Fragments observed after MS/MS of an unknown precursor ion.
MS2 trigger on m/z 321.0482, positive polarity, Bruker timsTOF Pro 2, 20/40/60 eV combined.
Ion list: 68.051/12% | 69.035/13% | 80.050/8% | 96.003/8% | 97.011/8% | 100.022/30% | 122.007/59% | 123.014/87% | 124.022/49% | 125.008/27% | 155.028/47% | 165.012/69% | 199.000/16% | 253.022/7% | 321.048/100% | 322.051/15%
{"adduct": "[M+H]+", "neutral_mass": "320.0402", "formula": "C13H12N4O2S2", "groups": "thioether, thiophene", "smiles": "Cc1ccsc1-c1nnc(SCc2noc(C3CC3)n2)o1", "name": "2-{[(5-cyclopropyl-1,2,4-oxadiazol-3-yl)methyl]sulfanyl}-5-(3-methylthiophen-2-yl)-1,3,4-oxadiazole"}
